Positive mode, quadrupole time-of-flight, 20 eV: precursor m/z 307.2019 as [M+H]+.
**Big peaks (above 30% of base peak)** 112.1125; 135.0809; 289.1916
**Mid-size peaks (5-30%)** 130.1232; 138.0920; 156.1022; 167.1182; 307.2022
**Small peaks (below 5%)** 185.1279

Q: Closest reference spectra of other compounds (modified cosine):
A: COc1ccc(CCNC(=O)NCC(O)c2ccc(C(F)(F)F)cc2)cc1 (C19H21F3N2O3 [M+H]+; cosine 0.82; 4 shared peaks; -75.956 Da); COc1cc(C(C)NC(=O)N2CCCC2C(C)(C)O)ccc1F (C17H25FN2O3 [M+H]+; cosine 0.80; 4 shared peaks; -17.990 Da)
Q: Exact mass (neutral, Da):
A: 306.1943
Q: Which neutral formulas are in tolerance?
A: C17H26N2O3 (+0.9 ppm), C15H28F2N2S (+1.6 ppm), C17H29ClF2 (+6.7 ppm); 14 CHNOPSFCl formulas within 10 ppm
Q: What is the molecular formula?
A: C17H26N2O3
Q: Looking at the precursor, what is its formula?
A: C17H27N2O3+
Q: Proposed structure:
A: Cc1cc(CNC(=O)N2CCCC2C(C)(C)O)ccc1OC
